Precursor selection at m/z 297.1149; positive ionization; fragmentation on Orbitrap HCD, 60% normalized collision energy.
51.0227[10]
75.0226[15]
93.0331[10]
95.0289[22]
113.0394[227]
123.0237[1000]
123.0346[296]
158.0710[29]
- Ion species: [M+H]+
- Formula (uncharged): C16H13FN4O
- Label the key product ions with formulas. 123.0237 C7H4FO+
- Which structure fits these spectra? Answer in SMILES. c1ccc(-c2ncn(C)n2)cc1NC(=O)c1ccc(F)cc1
